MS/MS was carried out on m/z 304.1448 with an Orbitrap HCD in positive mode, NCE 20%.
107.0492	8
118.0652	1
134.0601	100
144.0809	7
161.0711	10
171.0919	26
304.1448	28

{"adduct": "[M+H]+", "neutral_mass": "303.1372", "formula": "C19H17N3O", "precursor_ion": "C19H18N3O+", "fragments": "171.0919 C11H11N2+, 161.0711 C9H9N2O+, 144.0809 C10H10N+, 134.0601 C8H8NO+, 107.0492 C7H7O+", "class": "Indoles and derivatives / Pyridoindoles", "np_class": "Alkaloids / Anthranilic acid alkaloids / Benzodiazepine alkaloids", "smiles": "CN1c2ccccc2C(=O)N2CCc3c([nH]c4ccccc34)C21", "name": "Evodiamine", "main_family": "Rutaceae"}
